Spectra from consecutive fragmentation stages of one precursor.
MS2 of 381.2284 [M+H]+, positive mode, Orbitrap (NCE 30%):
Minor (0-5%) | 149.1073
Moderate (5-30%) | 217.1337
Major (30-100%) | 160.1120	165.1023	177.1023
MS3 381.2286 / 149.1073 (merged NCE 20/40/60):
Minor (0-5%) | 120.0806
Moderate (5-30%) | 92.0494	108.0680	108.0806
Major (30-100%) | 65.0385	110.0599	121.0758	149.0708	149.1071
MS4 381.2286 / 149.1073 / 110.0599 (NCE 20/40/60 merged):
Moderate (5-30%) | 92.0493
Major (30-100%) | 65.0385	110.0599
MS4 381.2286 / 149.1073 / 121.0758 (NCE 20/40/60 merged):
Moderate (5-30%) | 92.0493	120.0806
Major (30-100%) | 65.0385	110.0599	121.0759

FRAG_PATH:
C22H29N4O2+, minus C13H16N2O2 gives C9H13N2+, minus C2H4 gives C7H9N2+
{"formula": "C22H28N4O2", "smiles": "CN(C)c1ccc(C2(C(=O)NCc3cccnc3N3CCOCC3)CC2)cc1"}
